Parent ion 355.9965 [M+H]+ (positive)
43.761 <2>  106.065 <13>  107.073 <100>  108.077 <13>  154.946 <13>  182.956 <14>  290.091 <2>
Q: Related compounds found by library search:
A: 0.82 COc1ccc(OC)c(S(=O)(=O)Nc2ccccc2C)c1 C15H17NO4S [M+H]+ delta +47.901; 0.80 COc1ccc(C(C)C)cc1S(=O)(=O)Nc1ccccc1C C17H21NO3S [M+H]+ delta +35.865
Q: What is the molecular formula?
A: C14H14BrNO3S
Q: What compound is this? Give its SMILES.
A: COc1cc(S(=O)(=O)Nc2ccccc2C)ccc1Br
Q: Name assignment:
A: 4-bromo-3-methoxy-N-(2-methylphenyl)benzene-1-sulfonamide
Q: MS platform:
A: Bruker timsTOF Pro 2
Q: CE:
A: 40 eV
Q: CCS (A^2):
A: 164.3
